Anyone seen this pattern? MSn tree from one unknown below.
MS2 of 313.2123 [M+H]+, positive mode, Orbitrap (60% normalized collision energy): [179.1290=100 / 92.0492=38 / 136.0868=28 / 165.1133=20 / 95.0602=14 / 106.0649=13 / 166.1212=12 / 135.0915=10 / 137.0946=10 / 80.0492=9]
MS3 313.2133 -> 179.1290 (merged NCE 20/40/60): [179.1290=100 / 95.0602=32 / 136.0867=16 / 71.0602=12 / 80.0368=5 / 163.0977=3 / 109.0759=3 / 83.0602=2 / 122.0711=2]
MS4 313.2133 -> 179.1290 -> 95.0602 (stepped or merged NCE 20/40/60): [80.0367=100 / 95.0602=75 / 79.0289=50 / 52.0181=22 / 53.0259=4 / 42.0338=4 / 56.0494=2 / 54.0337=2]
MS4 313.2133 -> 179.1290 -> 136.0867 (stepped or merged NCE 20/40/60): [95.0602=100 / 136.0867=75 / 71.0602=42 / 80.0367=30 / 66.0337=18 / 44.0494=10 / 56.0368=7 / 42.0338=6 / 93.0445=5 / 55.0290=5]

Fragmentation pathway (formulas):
C17H25N6+ -(C8H10N2)-> C9H15N4+ -(C4H8N2)-> C5H7N2+
C17H25N6+ -(C8H10N2)-> C9H15N4+ -(C2H5N)-> C7H10N3+
1. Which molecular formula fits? C17H24N6
2. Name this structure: N,N,4-trimethyl-6-{4-[(pyridin-4-yl)methyl]piperazin-1-yl}pyrimidin-2-amine
3. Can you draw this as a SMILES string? Cc1cc(N2CCN(Cc3ccncc3)CC2)nc(N(C)C)n1
